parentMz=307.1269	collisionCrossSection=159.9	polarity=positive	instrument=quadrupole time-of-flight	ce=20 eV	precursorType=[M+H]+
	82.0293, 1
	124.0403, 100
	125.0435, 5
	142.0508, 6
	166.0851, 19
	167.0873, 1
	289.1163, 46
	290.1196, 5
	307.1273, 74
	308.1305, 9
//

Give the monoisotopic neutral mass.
306.1191
Molecular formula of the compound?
C13H17F3N2O3
Parent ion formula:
C13H18F3N2O3+
Output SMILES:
Cc1nc(C(=O)N2CCCCC2C(O)C(F)(F)F)c(C)o1
